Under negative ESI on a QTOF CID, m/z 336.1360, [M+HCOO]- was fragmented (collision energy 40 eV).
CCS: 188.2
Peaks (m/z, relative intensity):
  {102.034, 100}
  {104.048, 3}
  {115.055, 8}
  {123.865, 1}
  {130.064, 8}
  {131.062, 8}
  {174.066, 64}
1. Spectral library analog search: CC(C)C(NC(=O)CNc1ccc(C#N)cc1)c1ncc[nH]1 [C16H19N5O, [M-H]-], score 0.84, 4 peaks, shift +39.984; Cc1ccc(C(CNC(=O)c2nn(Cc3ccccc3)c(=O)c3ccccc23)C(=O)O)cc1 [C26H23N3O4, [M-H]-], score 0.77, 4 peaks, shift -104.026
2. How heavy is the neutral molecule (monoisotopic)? 291.1372
3. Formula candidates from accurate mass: C15H18FN3O2 (-1.7 ppm), C18H17N3O (+2.2 ppm), C10H21N5O3S (+4.4 ppm); 21 CHNOPSFCl formulas within 10 ppm
4. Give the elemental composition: C18H17N3O
5. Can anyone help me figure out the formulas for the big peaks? 174.066 C9H8N3O-; 131.062 C8H7N2-; 102.034 C7H4N-
6. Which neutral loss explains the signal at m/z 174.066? C10H10O2
7. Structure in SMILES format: N#Cc1ccc(CNC(=O)NC2Cc3ccccc3C2)cc1
